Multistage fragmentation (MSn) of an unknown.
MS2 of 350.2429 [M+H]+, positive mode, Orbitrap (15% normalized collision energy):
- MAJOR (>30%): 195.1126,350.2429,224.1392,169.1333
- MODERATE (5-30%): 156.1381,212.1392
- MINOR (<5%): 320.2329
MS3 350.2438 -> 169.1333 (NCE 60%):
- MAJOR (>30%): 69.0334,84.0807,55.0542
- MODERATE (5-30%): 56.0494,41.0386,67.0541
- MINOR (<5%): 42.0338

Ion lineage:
C19H32N3O3+ -(C10H15NO2)-> C9H17N2O+
1. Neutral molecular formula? C19H31N3O3
2. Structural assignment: CC(C)(CNC(=O)NC1CCN(C(=O)C2CC2)CC1)C1=CCOCC1
